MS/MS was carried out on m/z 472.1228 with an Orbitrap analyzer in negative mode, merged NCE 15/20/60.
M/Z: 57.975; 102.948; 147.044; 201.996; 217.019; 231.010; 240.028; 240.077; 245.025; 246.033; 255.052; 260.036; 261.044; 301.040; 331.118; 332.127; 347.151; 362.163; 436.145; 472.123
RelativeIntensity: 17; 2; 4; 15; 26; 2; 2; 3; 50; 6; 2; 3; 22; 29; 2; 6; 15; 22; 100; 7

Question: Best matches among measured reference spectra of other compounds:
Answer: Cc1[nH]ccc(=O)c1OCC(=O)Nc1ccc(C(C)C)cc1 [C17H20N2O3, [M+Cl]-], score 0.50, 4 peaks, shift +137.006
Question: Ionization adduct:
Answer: [M+Cl]-
Question: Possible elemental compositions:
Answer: C12H32N5O6PS2 (+0.5 ppm), C19H30ClF2N3S2 (-0.9 ppm), C22H23N5O3S (+2.8 ppm); 95 CHNOPSFCl formulas within 5 ppm
Question: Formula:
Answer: C22H23N5O3S
Question: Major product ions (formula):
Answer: 436.145 C22H22N5O3S-, 301.040 C13H9N4O3S-, 217.019 C9H5N4OS-
Question: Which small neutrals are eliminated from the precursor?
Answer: ClH (hydrogen chloride) to 436.145
Question: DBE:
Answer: 14
Question: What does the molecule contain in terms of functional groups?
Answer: amide, methoxy, thioether, benzene ring, furan
Question: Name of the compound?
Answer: 2-{[4-amino-5-(7-methoxy-1-benzofuran-2-yl)-4H-1,2,4-triazol-3-yl]sulfanyl}-N-[2-(propan-2-yl)phenyl]acetamide
Question: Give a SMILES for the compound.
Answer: COc1cccc2cc(-c3nnc(SCC(=O)Nc4ccccc4C(C)C)n3N)oc12
